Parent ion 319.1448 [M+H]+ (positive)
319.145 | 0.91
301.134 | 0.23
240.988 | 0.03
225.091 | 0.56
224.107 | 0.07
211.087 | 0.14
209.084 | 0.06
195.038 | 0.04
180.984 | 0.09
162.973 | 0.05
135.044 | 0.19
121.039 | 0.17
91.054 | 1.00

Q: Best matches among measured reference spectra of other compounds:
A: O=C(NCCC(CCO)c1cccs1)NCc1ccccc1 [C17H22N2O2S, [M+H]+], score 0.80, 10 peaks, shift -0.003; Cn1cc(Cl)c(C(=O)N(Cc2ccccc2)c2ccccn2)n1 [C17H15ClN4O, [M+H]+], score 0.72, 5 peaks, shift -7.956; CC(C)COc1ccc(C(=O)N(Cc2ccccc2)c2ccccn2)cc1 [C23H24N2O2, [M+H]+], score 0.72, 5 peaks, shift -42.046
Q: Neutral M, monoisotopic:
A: 318.1368
Q: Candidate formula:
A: C20H18N2O2
Q: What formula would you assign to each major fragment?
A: 301.134 C20H17N2O+, 225.091 C15H13O2+, 91.054 C7H7+
Q: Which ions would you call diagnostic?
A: 135.044 = methylenedioxybenzyl or methoxybenzoyl; 91.054 = benzyl/tropylium
Q: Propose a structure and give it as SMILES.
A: COc1cccc(C(=O)N(Cc2ccccc2)c2ccccn2)c1
Q: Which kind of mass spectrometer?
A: Orbitrap ID-X
Q: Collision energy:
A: NCE 20
